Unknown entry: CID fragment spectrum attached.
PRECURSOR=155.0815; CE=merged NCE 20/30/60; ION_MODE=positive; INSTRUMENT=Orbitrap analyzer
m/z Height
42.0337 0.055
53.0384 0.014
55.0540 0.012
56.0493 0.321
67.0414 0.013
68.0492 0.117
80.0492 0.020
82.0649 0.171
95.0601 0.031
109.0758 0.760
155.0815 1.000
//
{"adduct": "[M+H]+", "neutral_losses": "CH2O2 (formic acid (or H2O + CO)) to 109.0758, C2H4O2 (acetic acid) to 95.0601", "formula": "C7H10N2O2", "groups": "carboxylic acid, pyrazole", "name": "2-(1,5-dimethyl-1H-pyrazol-4-yl)acetic acid", "smiles": "Cc1c(CC(=O)O)cnn1C"}
